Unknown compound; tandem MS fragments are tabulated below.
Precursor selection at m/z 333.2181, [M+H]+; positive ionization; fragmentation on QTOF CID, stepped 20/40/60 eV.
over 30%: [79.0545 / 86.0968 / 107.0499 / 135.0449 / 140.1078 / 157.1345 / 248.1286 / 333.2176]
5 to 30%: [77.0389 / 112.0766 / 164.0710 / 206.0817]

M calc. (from [M+H]+): 333.2181 - 1.0073 = 332.2108 Da
Of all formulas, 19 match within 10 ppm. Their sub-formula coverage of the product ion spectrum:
C12H28N8OS +0.4 ppm, 100%
C19H28N2O3 +2.5 ppm, 100%
C14H29ClN6O +5.1 ppm, 87%
C13H29N6O2P +5.6 ppm, 83%
Tied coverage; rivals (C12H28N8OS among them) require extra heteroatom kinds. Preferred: C19H28N2O3, +2.5 ppm, RDBE 7.
Fragment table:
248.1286 C14H18NO3+, loss of piperidine (C5H11N)
157.1345 C8H17N2O+, loss of C11H12O2
140.1078 C8H14NO+, loss of C11H15NO2
135.0449 C8H7O2+, loss of C11H22N2O
107.0499 C7H7O+, loss of C12H22N2O2
86.0968 C5H12N+, loss of C14H17NO3
79.0545 C6H7+, loss of C13H22N2O3
Annotated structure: N-[3-oxo-3-(piperidin-1-yl)propyl]-2-[2-(propan-2-yloxy)phenyl]acetamide (C19H28N2O3), CC(C)Oc1ccccc1CC(=O)NCCC(=O)N1CCCCC1
